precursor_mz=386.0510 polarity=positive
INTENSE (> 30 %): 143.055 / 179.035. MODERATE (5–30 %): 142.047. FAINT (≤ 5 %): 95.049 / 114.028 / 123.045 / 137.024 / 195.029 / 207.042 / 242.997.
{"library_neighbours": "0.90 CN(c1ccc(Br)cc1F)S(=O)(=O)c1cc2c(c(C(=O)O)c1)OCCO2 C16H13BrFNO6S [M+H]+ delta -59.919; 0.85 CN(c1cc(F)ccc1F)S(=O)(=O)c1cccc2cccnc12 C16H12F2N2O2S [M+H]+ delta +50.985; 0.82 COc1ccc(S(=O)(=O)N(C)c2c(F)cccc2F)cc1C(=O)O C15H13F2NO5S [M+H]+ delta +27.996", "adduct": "[M+H]+", "neutral_mass": "385.0432", "candidate_formulas": "C16H13F2NO6S (+1.5 ppm), C14H10ClF6N3O (+5.4 ppm), C10H17ClF4N3O2PS (+8.7 ppm); 180 CHNOPSFCl formulas within 10 ppm", "formula": "C16H13F2NO6S", "fragments": "142.047 C7H6F2N+, 137.024 C7H5O3+", "smiles": "CN(c1ccc(F)c(F)c1)S(=O)(=O)c1cc2c(c(C(=O)O)c1)OCCO2", "instrument": "Bruker timsTOF Pro 2", "collision_energy": "40 eV", "ccs": "175.3"}
